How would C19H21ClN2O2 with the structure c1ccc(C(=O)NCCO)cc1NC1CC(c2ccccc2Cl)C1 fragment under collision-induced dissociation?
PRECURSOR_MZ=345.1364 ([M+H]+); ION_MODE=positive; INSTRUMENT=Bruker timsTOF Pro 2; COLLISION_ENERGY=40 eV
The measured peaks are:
large, 30-100%: 91.054 [C7H7+] 117.058 [C8H7N+] 118.065 [C8H8N+]
medium, 5-30%: 139.032 [C8H8Cl+] 146.060 [C9H8NO+] 214.043 220.113 [C16H14N+] 221.120 [C16H15N+] 256.089 [C16H15ClN+] 284.084 [C17H15ClNO+]
small, 0-5%: 129.070 [C10H9+] 130.066 [C9H8N+] 130.078 [C10H10+] 189.103 [C11H13N2O+] 205.089 [C15H11N+] 206.096 [C15H12N+] 230.073
